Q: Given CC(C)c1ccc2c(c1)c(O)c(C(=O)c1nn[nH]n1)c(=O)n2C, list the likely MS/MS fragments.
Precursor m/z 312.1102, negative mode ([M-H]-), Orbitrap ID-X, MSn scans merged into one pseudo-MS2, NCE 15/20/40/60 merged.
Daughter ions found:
<peaks>
256.0975 : 100%
241.0742 : 62%
225.0430 : 21%
226.0507 : 10% "C13H8NO3-"
200.1079 : 7% "C13H14NO-"
184.0766 : 5% "C12H10NO-"
312.1093 : 4% "C15H14N5O3-"
185.0844 : 4%
284.1032 : 2%
199.1001 : 2%
</peaks>
